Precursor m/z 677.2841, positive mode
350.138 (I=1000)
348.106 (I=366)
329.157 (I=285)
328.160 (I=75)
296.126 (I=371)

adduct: [2M+Na]+
neutral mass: 327.1471
formula: C19H21NO4
fragments: 296.126 C16H19NNaO3+
smiles: COC(=O)CC1(NC(=O)c2cccc(-c3ccoc3)c2)CCCC1
name: methyl 2-{1-[3-(furan-3-yl)benzamido]cyclopentyl}acetate
instrument: Bruker timsTOF Pro 2
collision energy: 20/40/60 eV combined
ccs: 242.6
